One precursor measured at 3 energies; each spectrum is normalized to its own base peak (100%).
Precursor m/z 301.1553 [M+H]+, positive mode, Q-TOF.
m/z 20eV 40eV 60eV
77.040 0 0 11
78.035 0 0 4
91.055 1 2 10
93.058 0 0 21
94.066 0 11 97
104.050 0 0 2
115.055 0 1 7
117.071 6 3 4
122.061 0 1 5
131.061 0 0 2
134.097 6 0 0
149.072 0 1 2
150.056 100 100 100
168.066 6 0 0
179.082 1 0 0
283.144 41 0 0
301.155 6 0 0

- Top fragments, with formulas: 283.144 C17H19N2O2+, 150.056 C8H8NO2+, 94.066 C6H8N+, 93.058 C6H7N+, 77.040 C6H5+
- Which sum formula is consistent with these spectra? C17H20N2O3
- Write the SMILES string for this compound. c1ccc(CC(O)CNC(=O)c2c(C)cc(C)[nH]c2=O)cc1
- Identity: N-(2-hydroxy-3-phenylpropyl)-4,6-dimethyl-2-oxo-1,2-dihydropyridine-3-carboxamide
